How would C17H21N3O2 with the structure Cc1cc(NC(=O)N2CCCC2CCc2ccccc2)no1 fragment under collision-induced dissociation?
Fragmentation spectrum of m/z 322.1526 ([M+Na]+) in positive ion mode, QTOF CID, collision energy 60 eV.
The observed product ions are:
  91.054 [100%] = C7H7+
  121.066 [99%]
  77.039 [41%] = C6H5+
  78.046 [19%] = C6H6+
  106.042 [8%] = C5H4N3+
  103.055 [6%] = C8H7+
  151.074 [5%]
  106.044 [4%]
  89.040 [3%] = C7H5+
  106.039 [3%] = C3H5N3Na+
  152.079 [2%]
Collision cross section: 174.3
